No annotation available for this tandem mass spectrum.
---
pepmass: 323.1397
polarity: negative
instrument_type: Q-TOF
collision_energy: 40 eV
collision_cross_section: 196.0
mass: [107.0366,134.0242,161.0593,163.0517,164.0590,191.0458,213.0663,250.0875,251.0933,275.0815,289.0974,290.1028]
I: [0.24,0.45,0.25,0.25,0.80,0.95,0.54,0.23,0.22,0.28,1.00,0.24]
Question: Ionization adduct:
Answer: [M-H]-
Question: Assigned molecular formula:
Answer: C19H20N2O3
Question: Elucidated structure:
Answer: O=C(Nc1ccc(OC)cc1C(=O)NC)C1CC1c1ccccc1
Question: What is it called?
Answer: 5-methoxy-N-methyl-2-(2-phenylcyclopropaneamido)benzamide
